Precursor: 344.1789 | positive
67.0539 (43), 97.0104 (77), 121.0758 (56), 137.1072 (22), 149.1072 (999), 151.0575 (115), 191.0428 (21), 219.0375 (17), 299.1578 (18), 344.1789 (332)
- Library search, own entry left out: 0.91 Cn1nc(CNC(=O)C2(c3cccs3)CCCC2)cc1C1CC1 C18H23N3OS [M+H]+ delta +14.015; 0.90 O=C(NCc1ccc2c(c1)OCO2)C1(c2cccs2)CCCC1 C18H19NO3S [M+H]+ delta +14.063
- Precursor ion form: [M+H]+
- Candidate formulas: C19H25N3OS (-0.6 ppm), C17H27FNO3P (+1.1 ppm), C14H28F2NO4P (-2.3 ppm), C21H26ClNO (+3.9 ppm); 19 CHNOPSFCl formulas within 5 ppm
- Formula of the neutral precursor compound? C19H25N3OS
- Rings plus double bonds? 9
- Resolved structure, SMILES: Cn1nc(CNC(=O)C2(c3cccs3)CCCC2)c2c1CCCC2
- MS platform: Orbitrap ID-X
- Which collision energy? merged NCE 20/30/60
